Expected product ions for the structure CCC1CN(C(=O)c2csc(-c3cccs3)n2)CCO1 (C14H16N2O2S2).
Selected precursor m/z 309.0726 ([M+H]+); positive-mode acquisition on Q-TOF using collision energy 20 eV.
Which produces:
+++, > 30 %: 193.974 [C8H4NOS2+], 237.015 [C10H9N2OS2+], 309.074 [C14H17N2O2S2+]
++, 5–30 %: 98.097 [C6H12N+], 211.984, 238.010, 255.026 [C10H11N2O2S2+]
+, ≤ 5 %: 267.026 [C11H11N2O2S2+], 291.063 [C14H15N2OS2+]
Collision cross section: 168.9
